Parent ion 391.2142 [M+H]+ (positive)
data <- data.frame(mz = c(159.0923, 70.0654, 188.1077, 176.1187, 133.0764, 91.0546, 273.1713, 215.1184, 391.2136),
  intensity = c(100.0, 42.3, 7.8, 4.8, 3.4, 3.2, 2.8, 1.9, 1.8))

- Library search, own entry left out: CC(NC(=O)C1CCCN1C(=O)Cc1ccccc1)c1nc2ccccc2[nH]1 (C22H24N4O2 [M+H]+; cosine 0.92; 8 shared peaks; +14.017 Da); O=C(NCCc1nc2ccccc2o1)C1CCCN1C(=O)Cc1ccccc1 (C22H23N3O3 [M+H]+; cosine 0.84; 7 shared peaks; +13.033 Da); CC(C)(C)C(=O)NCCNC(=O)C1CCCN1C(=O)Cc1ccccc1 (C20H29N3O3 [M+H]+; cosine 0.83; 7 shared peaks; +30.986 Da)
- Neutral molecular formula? C23H26N4O2
- Annotated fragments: 188.1077 C12H14NO+; 159.0923 C10H11N2+; 70.0654 C4H8N+
- Key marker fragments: 91.0546 = benzyl/tropylium, 70.0654 = pyrrolinium (proline/pyrrolidine immonium)
- Proposed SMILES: c1ccc(CC(=O)N2CCCC2C(=O)NC(C)c2nc3ccccc3n2C)cc1
- Compound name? N-[1-(1-methyl-1H-1,3-benzodiazol-2-yl)ethyl]-1-(2-phenylacetyl)pyrrolidine-2-carboxamide
- MS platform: Bruker timsTOF Pro 2
- CE: 40 eV
- CCS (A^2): 190.2
